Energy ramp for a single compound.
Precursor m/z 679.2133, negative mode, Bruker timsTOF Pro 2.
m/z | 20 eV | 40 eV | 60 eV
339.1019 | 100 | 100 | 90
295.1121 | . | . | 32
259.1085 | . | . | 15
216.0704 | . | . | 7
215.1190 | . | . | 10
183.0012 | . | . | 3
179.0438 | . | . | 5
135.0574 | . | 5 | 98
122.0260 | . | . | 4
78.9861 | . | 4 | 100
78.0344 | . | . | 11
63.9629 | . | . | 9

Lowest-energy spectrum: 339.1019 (C15H19N2O5S-) on top. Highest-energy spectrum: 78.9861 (CH3O2S-) on top.
Q: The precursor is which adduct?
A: [2M-H]-
Q: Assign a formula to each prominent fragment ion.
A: 339.1019 C15H19N2O5S-; 295.1121 C14H19N2O3S-; 215.1190 C13H15N2O-; 135.0574 C7H7N2O-; 78.9861 CH3O2S-; 78.0344 C5H4N-
Q: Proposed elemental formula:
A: C15H20N2O5S
Q: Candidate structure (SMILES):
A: CN(C(=O)c1ccc(C(=O)O)nc1)C1CCCCC1S(C)(=O)=O
Q: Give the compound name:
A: 5-[(2-methanesulfonylcyclohexyl)(methyl)carbamoyl]pyridine-2-carboxylic acid
